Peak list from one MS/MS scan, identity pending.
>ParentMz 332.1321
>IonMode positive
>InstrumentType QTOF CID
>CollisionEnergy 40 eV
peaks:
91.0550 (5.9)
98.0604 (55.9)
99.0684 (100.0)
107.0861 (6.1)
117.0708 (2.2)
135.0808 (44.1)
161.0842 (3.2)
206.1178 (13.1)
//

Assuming [M+H]+, subtracting the adduct gives 332.1321 - 1.0073 = 331.1248 Da for the neutral.
Candidate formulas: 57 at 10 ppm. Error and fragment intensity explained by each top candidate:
C11H21N7OS2 -0.2 ppm, 100%
C18H21NO3S +1.8 ppm, 100%
C10H17N7O6 +2.4 ppm, 100%
C14H21NO8 -5.7 ppm, 100%
Fragments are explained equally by C18H21NO3S and C10H17N7O6; identified formula C18H21NO3S (+1.8 ppm, RDBE 9).
Fragments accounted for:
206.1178 C12H16NO2+, loss of C6H6OS
161.0842 C10H11NO+, loss of C8H11O2S
135.0808 C9H11O+, loss of C9H11NO2S
107.0861 C8H11+, loss of C10H11NO3S
99.0684 C5H9NO+, loss of C13H13O2S
98.0604 C5H8NO+, loss of C13H14O2S
91.0550 C7H7+, loss of C11H15NO3S
Matched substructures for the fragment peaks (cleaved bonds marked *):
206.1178 *CCNC(=O)C(C)Oc1cccc(C)c1
135.0808 *C(C)Oc1cccc(C)c1
99.0684 *CCNC(=O)C(*)C
98.0604 *CCNC(=O)C(*)C
What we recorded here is N-[2-(benzenesulfinyl)ethyl]-2-(3-methylphenoxy)propanamide, with formula C18H21NO3S and SMILES c1ccc(OC(C)C(=O)NCCS(=O)c2ccccc2)cc1C.
